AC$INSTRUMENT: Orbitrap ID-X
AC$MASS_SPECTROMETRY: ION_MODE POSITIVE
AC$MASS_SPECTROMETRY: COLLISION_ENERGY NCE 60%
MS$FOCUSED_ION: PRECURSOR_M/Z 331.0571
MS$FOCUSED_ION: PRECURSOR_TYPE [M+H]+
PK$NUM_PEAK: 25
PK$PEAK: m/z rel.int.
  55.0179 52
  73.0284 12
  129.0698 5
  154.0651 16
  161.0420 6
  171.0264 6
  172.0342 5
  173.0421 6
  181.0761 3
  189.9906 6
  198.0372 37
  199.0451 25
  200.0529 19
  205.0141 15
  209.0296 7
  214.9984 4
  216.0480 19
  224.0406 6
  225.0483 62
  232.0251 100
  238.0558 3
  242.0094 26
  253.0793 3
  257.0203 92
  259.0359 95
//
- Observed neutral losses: C3H6O2 (C3H6O2 (methyl acetate or propionic acid)) to 257.0203
- what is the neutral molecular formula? C16H14N2O2S2
- Any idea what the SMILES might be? c12ncnc(SCCC(=O)O)c1c(-c1ccc(C)cc1)cs2
- Molecule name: TTP 22
